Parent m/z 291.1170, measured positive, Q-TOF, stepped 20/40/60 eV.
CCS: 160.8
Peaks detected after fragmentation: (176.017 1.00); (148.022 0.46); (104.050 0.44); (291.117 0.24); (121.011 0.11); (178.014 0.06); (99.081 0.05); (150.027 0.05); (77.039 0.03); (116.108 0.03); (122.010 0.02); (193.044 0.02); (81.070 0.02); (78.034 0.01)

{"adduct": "[M+H]+", "formula": "C15H18N2O2S", "smiles": "CC(NC(=O)c1sccc1-n1cccc1)C1CCCO1"}
